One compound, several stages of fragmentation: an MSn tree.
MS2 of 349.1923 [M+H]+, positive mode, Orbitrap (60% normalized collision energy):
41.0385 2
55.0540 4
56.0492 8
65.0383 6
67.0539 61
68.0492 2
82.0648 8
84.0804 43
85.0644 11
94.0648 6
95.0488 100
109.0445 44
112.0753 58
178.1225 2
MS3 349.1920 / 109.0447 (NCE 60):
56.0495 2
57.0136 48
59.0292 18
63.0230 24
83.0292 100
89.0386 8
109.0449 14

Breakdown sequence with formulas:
C19H26FN2O3+, minus C12H20N2O3 gives C7H6F+
Q: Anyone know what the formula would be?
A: C19H25FN2O3
Q: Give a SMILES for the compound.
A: O=C(NCc1ccc(F)cc1)C1CCN(C(=O)C2(O)CCCC2)CC1
